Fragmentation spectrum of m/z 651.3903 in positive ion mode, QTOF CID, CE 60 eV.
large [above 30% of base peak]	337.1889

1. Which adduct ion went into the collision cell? [2M+Na]+
2. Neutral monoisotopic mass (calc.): 314.1994
3. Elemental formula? C19H26N2O2
4. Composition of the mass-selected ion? C38H52N4NaO4+
5. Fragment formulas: 337.1889 C19H26N2NaO2+
